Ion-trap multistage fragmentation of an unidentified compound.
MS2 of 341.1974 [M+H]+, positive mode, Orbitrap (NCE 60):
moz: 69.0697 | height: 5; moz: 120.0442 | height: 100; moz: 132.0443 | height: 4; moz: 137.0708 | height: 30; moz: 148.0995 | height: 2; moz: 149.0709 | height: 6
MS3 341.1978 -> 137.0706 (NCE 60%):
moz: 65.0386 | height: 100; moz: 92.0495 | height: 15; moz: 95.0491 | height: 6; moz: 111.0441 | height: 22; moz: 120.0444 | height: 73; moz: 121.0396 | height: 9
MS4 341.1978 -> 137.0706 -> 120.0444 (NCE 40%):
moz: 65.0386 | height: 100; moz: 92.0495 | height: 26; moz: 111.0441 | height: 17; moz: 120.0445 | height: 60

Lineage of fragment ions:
C19H25N4O2+ -(C12H16N2O)-> C7H9N2O+ -(H3N)-> C7H6NO+
{"formula": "C19H24N4O2", "smiles": "N=C(N)c1ccc(OCCCCCOc2ccc(C(=N)N)cc2)cc1", "name": "pentamidine"}
